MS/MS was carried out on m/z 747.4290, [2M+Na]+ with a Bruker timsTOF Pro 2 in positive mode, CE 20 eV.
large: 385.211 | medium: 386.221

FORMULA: C20H30N2O4
PRECURSOR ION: C40H60N4NaO8+
